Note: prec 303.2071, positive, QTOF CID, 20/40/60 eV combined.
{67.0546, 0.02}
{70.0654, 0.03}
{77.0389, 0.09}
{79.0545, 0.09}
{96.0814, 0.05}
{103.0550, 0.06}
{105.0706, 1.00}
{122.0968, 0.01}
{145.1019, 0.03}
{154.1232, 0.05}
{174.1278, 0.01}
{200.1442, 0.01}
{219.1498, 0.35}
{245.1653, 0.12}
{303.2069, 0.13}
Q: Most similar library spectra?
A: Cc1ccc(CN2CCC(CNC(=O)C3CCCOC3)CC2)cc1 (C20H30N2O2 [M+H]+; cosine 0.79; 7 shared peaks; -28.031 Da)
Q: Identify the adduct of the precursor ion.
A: [M+H]+
Q: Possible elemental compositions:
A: C18H26N2O2 (+1.3 ppm), C15H27FN2O3 (-2.5 ppm), C13H27ClN6 (+4.1 ppm), C16H31O3P (-4.2 ppm), C17H31ClO2 (-4.7 ppm); 11 CHNOPSFCl formulas within 10 ppm
Q: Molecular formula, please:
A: C18H26N2O2
Q: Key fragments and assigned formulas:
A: 245.1653 C15H21N2O+, 219.1498 C13H19N2O+, 105.0706 C8H9+, 79.0545 C6H7+, 77.0389 C6H5+
Q: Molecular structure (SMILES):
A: Cc1cccc(CNC(=O)CN(C2CC2)C2(CO)CCC2)c1
